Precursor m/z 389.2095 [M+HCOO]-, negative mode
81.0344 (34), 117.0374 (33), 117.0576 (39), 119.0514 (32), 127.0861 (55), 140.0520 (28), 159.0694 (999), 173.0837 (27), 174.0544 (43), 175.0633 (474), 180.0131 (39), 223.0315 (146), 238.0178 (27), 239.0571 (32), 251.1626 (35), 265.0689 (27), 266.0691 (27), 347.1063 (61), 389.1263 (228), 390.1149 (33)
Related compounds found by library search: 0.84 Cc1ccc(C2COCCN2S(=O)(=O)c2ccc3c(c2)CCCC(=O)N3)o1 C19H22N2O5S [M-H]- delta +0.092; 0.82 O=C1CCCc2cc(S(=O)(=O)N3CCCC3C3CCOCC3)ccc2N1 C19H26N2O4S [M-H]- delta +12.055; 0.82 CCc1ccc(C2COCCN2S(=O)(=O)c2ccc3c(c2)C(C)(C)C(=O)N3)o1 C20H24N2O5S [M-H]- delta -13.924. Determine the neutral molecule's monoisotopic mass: 344.2100. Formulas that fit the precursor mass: C18H25FN6 (-3.4 ppm), C20H28N2O3 (+3.8 ppm), C18H30F2N2S (+4.4 ppm); 26 CHNOPSFCl formulas within 10 ppm. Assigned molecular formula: C20H28N2O3. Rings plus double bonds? 8. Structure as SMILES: O=C(Cc1ccccc1)N1CCN(C(=O)CC2(O)CCCCC2)CC1. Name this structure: 2-(1-hydroxycyclohexyl)-1-[4-(2-phenylacetyl)piperazin-1-yl]ethan-1-one. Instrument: Bruker timsTOF Pro 2. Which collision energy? 40 eV. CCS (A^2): 195.2.
